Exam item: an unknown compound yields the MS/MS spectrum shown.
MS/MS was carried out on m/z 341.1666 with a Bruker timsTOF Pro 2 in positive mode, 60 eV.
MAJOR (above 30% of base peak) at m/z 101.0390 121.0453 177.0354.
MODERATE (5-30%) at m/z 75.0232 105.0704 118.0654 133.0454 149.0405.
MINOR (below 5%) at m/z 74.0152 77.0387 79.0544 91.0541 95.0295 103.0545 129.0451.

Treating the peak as [M+H]+ leaves a neutral of 341.1666 - 1.0073 = 340.1593 Da.
Accurate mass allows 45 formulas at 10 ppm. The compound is C20H21FN2O2 (+1.8 ppm, 11 rings plus double bonds).
Proposed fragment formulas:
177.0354 C10H6FO2+, loss of C10H16N2
149.0405 C9H6FO+, loss of C11H16N2O
133.0454 C9H6F+, loss of C11H16N2O2
121.0453 C8H6F+, loss of C12H16N2O2
118.0654 C8H8N+, loss of C12H14FNO2
105.0704 C8H9+, loss of C12H13FN2O2
101.0390 C8H5+, loss of C12H17FN2O2
77.0387 C6H5+, loss of C14H17FN2O2; phenyl
75.0232 C6H3+, loss of C14H19FN2O2
Possible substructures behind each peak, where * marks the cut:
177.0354 *C(=O)c1oc2ccc(F)cc2c1C
149.0405 *c1oc2ccc(F)cc2c1C
105.0704 *Cc1ccccc1C*
101.0390 *Cc1ccccc1C*
Structure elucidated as Cc1c(C(=O)NCc2ccccc2CN(C)C)oc2ccc(F)cc12; its formula is C20H21FN2O2.
